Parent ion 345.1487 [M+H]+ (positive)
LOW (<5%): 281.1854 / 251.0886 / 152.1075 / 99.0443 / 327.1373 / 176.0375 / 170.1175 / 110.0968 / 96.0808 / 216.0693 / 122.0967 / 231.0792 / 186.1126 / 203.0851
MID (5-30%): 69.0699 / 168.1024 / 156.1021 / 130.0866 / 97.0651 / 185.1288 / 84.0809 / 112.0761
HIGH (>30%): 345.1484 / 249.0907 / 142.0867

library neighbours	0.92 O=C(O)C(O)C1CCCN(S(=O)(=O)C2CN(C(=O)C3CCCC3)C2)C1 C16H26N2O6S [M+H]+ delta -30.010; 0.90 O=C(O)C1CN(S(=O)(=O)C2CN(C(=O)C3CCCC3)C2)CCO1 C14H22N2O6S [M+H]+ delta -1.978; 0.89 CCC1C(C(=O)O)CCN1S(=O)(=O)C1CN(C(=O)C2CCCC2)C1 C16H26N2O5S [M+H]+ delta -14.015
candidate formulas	C15H24N2O5S (+2.4 ppm), C18H29ClS2 (+4.4 ppm), C13H21FN6O2S (-4.8 ppm), C9H25N6O4PS (+5.4 ppm), C14H25N4O2PS (-6.3 ppm); 70 CHNOPSFCl formulas within 10 ppm
formula	C15H24N2O5S
smiles	O=C(O)C1CCCN(S(=O)(=O)C2CN(C(=O)C3CCCC3)C2)C1
instrument	Bruker timsTOF Pro 2
collision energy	stepped 20/40/60 eV
ccs	179.2
